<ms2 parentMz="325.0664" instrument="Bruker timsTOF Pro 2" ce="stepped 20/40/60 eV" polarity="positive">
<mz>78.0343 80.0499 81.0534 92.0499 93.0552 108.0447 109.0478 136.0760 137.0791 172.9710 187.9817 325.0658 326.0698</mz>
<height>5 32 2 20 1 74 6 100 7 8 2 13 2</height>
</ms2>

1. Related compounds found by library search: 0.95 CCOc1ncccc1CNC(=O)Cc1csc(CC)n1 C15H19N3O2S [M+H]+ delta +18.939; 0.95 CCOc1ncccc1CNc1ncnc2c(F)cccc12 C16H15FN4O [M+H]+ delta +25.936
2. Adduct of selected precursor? [M+H]+
3. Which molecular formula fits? C13H17BrN4O
4. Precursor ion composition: C13H18BrN4O+
5. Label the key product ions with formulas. 172.9710 C5H6BrN2+, 136.0760 C8H10NO+, 108.0447 C6H6NO+, 92.0499 C6H6N+, 80.0499 C5H6N+, 78.0343 C5H4N+
6. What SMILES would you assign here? CCOc1ncccc1CNCc1nn(C)cc1Br
7. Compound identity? [(4-bromo-1-methyl-1H-pyrazol-3-yl)methyl][(2-ethoxypyridin-3-yl)methyl]amine
